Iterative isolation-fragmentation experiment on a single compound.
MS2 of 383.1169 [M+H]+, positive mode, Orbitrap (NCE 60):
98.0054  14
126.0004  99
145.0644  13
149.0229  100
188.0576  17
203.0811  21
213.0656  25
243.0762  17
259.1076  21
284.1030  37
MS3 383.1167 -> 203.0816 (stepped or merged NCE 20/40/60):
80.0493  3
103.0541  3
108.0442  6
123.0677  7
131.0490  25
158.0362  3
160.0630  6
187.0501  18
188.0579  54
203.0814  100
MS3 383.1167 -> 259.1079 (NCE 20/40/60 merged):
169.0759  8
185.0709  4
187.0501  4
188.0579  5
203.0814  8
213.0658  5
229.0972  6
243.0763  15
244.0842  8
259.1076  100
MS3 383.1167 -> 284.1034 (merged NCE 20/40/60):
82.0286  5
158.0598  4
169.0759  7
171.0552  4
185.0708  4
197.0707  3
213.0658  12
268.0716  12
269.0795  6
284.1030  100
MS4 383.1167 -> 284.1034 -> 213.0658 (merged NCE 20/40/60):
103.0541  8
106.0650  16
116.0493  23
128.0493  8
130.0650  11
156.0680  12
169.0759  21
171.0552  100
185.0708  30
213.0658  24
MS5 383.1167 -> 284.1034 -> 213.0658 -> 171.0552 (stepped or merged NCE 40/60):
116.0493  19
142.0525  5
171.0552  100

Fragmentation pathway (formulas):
C19H19N4O3S+ -(C8H8N2OS)-> C11H11N2O2+
C19H19N4O3S+ -(C4H5NS)-> C15H14N3O3+ -(C3H5NO)-> C12H9N2O2+ -(C2H2O)-> C10H7N2O+
Formula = C19H18N4O3S
Smiles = COc1ccccc1-c1ccc(=O)n(C2CN(C(=O)c3scnc3C)C2)n1
